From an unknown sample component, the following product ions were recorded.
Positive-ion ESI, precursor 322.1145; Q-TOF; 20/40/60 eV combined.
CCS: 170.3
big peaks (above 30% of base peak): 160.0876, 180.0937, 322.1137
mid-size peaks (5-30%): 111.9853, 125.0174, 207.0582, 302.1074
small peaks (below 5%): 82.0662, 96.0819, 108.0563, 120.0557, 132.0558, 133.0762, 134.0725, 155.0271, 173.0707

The [M+H]+ assignment implies a neutral mass of 322.1145 - 1.0073 = 321.1072 Da.
Accurate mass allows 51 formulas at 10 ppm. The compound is C14H16FN5OS (+3.9 ppm, 9 rings plus double bonds).
Identify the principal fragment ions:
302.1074 C14H16N5OS+, loss of hydrogen fluoride (FH)
207.0582 C10H11N2OS+, loss of C4H6FN3
180.0937 C9H11FN3+, loss of C5H6N2OS
125.0174 C5H5N2S+, loss of C9H12FN3O
111.9853 C4H2NOS+, loss of C10H15FN4
Annotation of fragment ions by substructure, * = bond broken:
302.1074 *C1CC(CN(C)C(=O)c2cscn2)N(c2ccncn2)C1
180.0937 *CC1CC(F)CN1c1ccncn1
111.9853 *C(=O)c1cscn1
Candidate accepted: CN(CC1CC(F)CN1c1ccncn1)C(=O)c1cscn1, C14H16FN5OS.
Be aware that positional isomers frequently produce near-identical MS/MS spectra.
